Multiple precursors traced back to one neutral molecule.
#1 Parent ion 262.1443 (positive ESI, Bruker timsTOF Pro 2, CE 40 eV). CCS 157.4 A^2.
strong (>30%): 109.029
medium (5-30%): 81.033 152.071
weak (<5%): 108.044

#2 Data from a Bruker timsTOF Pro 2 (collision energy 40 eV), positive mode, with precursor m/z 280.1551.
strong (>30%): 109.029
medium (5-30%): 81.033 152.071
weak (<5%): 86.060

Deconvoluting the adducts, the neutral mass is 279.1476 from 262.1443 as [M+H-H2O]+, 279.1478 from 280.1551 as [M+H]+.
FORMULA	C15H21NO4
FRAGMENTS	from the [M+H-H2O]+ precursor, 152.071 C8H10NO2+; 109.029 C6H5O2+; 81.033 C5H5O+
SMILES	Cc1cc(C(=O)N2CCOCC2C2CCCC2O)co1
